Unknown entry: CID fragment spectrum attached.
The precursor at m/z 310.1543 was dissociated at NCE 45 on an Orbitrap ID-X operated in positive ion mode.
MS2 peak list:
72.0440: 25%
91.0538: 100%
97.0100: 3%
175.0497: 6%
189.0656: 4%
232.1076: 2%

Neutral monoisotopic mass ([M+H]+): 310.1543 - 1.0073 = 309.1470 Da
13 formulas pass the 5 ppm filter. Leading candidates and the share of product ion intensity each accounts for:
C8H17F2N9O2 -1.0 ppm, 100%
C13H19F4N3O +1.9 ppm, 91%
C18H19N3O2 -2.3 ppm, 98%
C9H21FN7O2P -2.6 ppm, 94%
C11H16FN9O +2.7 ppm, 89%
Fragment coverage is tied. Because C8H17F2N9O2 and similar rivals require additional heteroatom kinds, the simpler C18H19N3O2 is chosen (-2.3 ppm; RDBE 11).
Product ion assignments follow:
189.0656 C10H9N2O2+, loss of C8H11N
175.0497 C9H7N2O2+, loss of C9H13N
91.0538 C7H7+, loss of C11H13N3O2; benzyl/tropylium
72.0440 C3H6NO+, loss of C15H14N2O
Candidate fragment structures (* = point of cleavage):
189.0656 *Cn1c(C)nc2c(O)cc(C(*)=O)cc21
175.0497 *C(=O)c1cc(O)c2nc(C)n(*)c2c1
91.0538 *Cc1ccccc1
72.0440 *C(=O)N(C)C
Output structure Cc1nc2c(O)cc(C(=O)N(C)C)cc2n1Cc1ccccc1, formula C18H19N3O2.
